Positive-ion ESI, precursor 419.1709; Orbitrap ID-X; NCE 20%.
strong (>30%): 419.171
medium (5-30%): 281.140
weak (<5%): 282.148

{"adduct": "[M+H]+", "neutral_mass": "418.1641", "formula": "C23H22N4O4", "smiles": "O=C(COc1ccc2c(c1)OCO2)Nc1ccc(-c2ccc(N3CCCC3)nn2)cc1"}
